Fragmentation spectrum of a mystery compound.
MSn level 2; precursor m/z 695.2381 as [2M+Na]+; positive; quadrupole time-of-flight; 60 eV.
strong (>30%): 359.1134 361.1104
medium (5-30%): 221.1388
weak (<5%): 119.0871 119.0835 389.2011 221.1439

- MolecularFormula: C17H21ClN2O3
- Proposed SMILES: CN1CC(C(=O)N2CCC(Oc3ccccc3Cl)CC2)CC1=O
- What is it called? 4-[4-(2-chlorophenoxy)piperidine-1-carbonyl]-1-methylpyrrolidin-2-one
